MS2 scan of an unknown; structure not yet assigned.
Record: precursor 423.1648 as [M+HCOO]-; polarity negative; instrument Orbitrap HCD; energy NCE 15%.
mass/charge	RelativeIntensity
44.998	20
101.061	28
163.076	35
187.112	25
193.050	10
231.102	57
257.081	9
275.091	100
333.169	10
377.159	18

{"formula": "C20H26O7", "smiles": "C=C1C(=O)OC2C1CC(=O)C(C)C(O)(C(=O)C=CC)C2OC(=O)C(C)CC", "reported_from": "Ratibida columnifera"}
